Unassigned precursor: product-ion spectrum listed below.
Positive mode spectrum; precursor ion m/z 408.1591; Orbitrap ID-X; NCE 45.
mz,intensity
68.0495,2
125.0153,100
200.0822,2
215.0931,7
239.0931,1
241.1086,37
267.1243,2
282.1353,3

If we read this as [M+H]+, the neutral should be 408.1591 - 1.0073 = 407.1518 Da.
Formula: C22H22ClN5O, +1.3 ppm, RDBE 14 (one of 67 candidates at 5 ppm).
With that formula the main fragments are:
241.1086 C13H13N4O+, loss of C9H10ClN
215.0931 C11H11N4O+, loss of C11H12ClN
125.0153 C7H6Cl+, loss of C15H17N5O; chlorobenzyl
Possible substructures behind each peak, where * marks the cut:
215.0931 *N(*)c1ncnc2c1oc1nc(C)cc(C)c12
125.0153 *Cc1ccc(Cl)cc1
Output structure Cc1cc(C)c2c(n1)oc1c(N3CCN(Cc4ccc(Cl)cc4)CC3)ncnc12, formula C22H22ClN5O.
